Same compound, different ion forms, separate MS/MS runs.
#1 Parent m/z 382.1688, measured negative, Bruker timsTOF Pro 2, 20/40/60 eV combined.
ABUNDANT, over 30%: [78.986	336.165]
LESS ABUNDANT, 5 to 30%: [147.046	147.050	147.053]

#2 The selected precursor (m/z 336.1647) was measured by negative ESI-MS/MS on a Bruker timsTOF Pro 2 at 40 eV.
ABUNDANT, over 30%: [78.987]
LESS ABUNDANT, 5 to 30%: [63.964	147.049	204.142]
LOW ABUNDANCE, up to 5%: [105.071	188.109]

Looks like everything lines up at 337.1706 from 382.1688 as [M+HCOO]-; 337.1720 from 336.1647 as [M-H]- neutral.
{"formula": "C18H27NO3S", "fragments": "from the [M-H]- precursor, 204.142 C10H22NOS-, 147.049 C6H11O2S-, 78.987 CH3O2S-, 63.964 O2S-", "smiles": "Cc1ccc(C(C)(C)CNC(=O)CS(=O)(=O)C2CCCC2)cc1"}
